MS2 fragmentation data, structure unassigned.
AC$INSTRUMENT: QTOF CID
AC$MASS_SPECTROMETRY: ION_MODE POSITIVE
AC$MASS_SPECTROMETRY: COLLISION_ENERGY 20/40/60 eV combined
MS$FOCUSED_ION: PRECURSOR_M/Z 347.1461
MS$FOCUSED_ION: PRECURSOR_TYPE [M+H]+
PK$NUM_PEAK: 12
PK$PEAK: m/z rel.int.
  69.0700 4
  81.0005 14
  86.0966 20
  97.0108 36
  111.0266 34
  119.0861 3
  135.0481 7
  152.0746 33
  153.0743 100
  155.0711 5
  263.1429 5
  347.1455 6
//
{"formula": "C15H26N2O3S2", "smiles": "CC(CCS(C)(=O)=O)NC(=O)NC(c1cccs1)C(C)(C)C"}
